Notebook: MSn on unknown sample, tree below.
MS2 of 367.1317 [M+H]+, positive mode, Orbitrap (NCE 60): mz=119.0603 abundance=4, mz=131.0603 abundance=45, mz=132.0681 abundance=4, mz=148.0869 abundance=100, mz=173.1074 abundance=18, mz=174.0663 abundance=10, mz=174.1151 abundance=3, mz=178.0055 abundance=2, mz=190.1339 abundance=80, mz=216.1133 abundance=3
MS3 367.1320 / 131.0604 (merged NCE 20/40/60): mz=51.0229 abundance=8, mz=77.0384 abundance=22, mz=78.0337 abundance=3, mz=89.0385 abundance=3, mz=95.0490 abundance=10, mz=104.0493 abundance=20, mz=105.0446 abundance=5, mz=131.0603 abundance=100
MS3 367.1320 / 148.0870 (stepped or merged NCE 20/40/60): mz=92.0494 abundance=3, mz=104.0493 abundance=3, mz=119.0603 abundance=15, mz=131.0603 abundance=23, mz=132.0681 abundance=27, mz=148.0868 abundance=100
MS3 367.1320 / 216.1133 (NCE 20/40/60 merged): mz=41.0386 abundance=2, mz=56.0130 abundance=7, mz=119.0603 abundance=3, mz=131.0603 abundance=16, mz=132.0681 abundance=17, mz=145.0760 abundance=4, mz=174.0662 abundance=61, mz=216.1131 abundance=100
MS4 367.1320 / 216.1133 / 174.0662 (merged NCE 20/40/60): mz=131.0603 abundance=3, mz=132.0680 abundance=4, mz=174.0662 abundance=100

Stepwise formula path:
C20H20ClN4O+, minus C12H13ClN2O gives C8H7N2+
C20H20ClN4O+, minus C12H10ClNO gives C8H10N3+
C20H20ClN4O+, minus C8H6ClN gives C12H14N3O+, minus C3H6 gives C9H8N3O+
Give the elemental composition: C20H19ClN4O
Identify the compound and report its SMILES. CCCn1cnc2cc(CNC(=O)c3cc4cc(Cl)ccc4[nH]3)ccc21
Putative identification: 5-CHLORO-N-[(1-PROPYL-1H-1,3-BENZODIAZOL-5-YL)METHYL]-1H-INDOLE-2-CARBOXAMIDE
